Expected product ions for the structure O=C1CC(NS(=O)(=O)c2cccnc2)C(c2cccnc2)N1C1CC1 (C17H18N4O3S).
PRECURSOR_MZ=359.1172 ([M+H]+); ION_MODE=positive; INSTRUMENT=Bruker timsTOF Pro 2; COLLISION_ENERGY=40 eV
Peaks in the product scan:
78.0348 | 53 "C5H4N+"; 93.0579 | 27 "C6H7N+"; 117.0580 | 26 "C8H7N+"; 118.0613 | 100; 131.0612 | 33 "C8H7N2+"; 132.0685 | 34 "C8H8N2+"; 133.0766 | 48 "C8H9N2+"; 145.0766 | 24 "C9H9N2+"; 146.0720 | 73 "C8H8N3+"; 159.0562 | 23 "C9H7N2O+"; 159.0916 | 20 "C10H11N2+"; 160.0635 | 29 "C9H8N2O+"; 173.1081 | 53 "C11H13N2+"; 174.1051 | 20; 188.0827 | 25 "C10H10N3O+"; 216.1140 | 30 "C12H14N3O+"
